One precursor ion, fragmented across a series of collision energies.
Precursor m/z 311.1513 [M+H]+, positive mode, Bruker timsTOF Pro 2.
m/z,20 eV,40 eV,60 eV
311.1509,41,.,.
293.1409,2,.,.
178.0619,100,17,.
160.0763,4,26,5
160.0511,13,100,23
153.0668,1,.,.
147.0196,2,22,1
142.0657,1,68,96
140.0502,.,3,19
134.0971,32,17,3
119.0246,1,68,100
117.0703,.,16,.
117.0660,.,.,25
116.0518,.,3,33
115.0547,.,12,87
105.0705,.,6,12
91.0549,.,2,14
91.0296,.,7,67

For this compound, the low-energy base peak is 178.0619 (C8H8N3O2+) and the high-energy base peak is 119.0246 (C6H3N2O+).
MolecularFormula:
C17H18N4O2
Any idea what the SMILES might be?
CNC(=O)c1cccc(NC(=O)N2CCc3ccccc3C2)n1
